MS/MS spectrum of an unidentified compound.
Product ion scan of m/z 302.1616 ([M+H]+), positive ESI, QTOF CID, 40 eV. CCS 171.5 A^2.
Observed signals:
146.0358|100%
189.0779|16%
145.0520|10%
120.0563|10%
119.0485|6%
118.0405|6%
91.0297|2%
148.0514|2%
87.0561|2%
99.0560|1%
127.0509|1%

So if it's [M+H]+, the molecule itself is 302.1616 - 1.0073 = 301.1543 Da.
Note: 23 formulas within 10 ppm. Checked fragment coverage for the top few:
C15H19N5O2 +1.5 ppm, 100%
C12H20FN5O3 -2.3 ppm, 96%
C13H24N3O3P -4.0 ppm, 96%
best_formula=C15H19N5O2 ppm_error=+1.5 rdbe=9
Major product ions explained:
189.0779 C9H9N4O+, loss of C6H11NO
146.0358 C7H4N3O+, loss of C8H16N2O
145.0520 C7H5N4+, loss of C8H15NO2
120.0563 C6H6N3+, loss of C9H14N2O2
118.0405 C6H4N3+, loss of C9H16N2O2
The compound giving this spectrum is 4-{imidazo[1,2-b]pyridazine-3-carbonyl}-3-(2-methylpropyl)piperazin-2-one, C15H19N5O2, SMILES CC(C)CC1C(=O)NCCN1C(=O)c1cnc2cccnn12.
